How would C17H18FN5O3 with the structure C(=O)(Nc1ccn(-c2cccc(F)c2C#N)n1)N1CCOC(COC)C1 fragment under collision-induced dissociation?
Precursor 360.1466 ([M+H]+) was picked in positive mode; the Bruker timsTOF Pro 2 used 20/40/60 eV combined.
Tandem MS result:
70.029 (I=2.9) [C3H4NO+] 74.060 (I=2.7) [C3H8NO+] 98.060 (I=8.3) [C5H8NO+] 100.076 (I=5.1) [C5H10NO+] 102.055 (I=36.7) [C4H8NO2+] 114.055 (I=14.6) [C5H8NO2+] 116.071 (I=11.8) [C5H10NO2+] 126.055 (I=10.1) [C6H8NO2+] 132.103 (I=20.7) [C6H14NO2+] 147.036 (I=2.1) 158.082 (I=25.5) [C7H12NO3+] 174.047 (I=4.0) [C9H5FN3+] 186.047 (I=3.0) [C10H5FN3+] 229.053 (I=100.0) [C11H6FN4O+] 360.147 (I=14.7) [C17H19FN5O3+]
